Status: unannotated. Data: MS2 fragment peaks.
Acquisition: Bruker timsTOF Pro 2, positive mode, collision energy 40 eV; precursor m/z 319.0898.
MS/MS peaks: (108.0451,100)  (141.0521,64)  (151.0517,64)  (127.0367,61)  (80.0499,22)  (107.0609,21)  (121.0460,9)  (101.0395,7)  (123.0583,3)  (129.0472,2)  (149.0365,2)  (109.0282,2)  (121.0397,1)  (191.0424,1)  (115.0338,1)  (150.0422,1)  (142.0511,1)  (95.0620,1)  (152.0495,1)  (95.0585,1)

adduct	[M+H]+
formula	C16H12F2N2O3
name	3-(3,4-difluorophenyl)-N-(2-oxo-2,3-dihydro-1,3-benzoxazol-5-yl)propanamide
smiles	O=C(CCc1ccc(F)c(F)c1)Nc1ccc2oc(=O)[nH]c2c1
